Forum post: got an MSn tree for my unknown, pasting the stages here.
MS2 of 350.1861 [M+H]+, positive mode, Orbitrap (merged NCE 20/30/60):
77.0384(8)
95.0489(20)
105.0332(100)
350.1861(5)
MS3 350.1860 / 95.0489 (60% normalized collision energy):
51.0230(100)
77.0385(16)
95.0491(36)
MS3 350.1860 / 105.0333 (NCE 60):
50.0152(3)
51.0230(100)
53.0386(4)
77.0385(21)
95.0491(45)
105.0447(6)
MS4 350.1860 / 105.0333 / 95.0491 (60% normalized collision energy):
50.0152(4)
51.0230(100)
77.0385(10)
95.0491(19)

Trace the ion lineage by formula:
C21H24N3O2+, minus C14H19N3O gives C7H5O+
- What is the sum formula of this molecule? C21H23N3O2
- Chemical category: Organoheterocyclic compounds > Indoles and derivatives > N-alkylindoles
- Proposed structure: CCCCCCn1c(O)c(N=NC(=O)c2ccccc2)c2ccccc21
